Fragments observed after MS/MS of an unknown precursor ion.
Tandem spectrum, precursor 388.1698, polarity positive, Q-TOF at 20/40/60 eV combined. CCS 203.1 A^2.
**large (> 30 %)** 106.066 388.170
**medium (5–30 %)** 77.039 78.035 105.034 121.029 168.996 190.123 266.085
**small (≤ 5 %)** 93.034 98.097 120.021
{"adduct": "[M+H]+", "formula": "C20H25N3O3S", "smiles": "O=C(NCCc1ccccn1)c1cccc(S(=O)(=O)N2CCCCCC2)c1"}
